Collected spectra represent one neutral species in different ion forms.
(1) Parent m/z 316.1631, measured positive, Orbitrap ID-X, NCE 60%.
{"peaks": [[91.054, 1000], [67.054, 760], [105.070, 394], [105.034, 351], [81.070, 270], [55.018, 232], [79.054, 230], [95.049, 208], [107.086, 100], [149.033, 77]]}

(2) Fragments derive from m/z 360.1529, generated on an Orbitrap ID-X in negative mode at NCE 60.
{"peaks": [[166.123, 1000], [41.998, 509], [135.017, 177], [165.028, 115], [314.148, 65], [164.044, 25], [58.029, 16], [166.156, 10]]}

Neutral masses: 315.1558 from 316.1631 as [M+H]+; 315.1547 from 360.1529 as [M+HCOO]-.
Q: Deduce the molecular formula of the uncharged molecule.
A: C15H20F3N3O
Q: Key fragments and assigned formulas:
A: from the [M+H]+ precursor, 105.070 C8H9+; 105.034 C7H5O+; 91.054 C7H7+; 81.070 C6H9+; 67.054 C5H7+
Q: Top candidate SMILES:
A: O=C(NCc1ncc(C(F)(F)F)[nH]1)C1CC1C1CCCCC1
